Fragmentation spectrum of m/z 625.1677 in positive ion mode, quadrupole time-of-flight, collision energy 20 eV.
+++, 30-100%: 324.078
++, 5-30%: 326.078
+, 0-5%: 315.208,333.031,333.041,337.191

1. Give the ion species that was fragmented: [2M+Na]+
2. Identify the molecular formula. C15H15N3O2S
